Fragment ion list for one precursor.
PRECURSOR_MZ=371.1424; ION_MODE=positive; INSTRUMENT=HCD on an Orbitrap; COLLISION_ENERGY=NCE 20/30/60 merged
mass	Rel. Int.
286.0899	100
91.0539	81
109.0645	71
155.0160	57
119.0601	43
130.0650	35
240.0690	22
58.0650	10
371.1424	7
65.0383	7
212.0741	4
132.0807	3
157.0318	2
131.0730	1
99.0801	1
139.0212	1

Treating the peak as [M+H]+ leaves a neutral of 371.1424 - 1.0073 = 370.1351 Da.
Note: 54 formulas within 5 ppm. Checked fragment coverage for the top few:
C20H22N2O3S 0.0 ppm, 100%
C18H16F2N6O -0.7 ppm, 100%
C15H23ClN6OS +2.3 ppm, 95%
Both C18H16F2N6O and C20H22N2O3S rationalize the MS/MS pattern to the same extent, and the correct formula is C20H22N2O3S (0.0 ppm, RDBE 11).
The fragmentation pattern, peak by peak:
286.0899 C16H16NO2S+, loss of C4H7NO
240.0690 C11H14NO3S+, loss of C9H9N
212.0741 C10H14NO2S+, loss of C10H9NO
155.0160 C7H7O2S+, loss of C13H16N2O
132.0807 C9H10N+, loss of C11H13NO3S
130.0650 C9H8N+, loss of C11H15NO3S
119.0601 C7H7N2+, loss of C13H16O3S
91.0539 C7H7+, loss of C13H16N2O3S; benzyl/tropylium
58.0650 C3H8N+, loss of C17H15NO3S
Substructures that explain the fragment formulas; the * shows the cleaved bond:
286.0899 *C1Cc2ccccc2CN1S(=O)(=O)c1ccc(C)cc1
155.0160 *S(=O)(=O)c1ccc(C)cc1
132.0807 *C1Cc2ccccc2CN1*
130.0650 *C1Cc2ccccc2CN1*
The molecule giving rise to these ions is Cc1ccc(S(=O)(=O)N2Cc3ccccc3CC2C(=O)N2CCC2)cc1 (C20H22N2O3S).
Closely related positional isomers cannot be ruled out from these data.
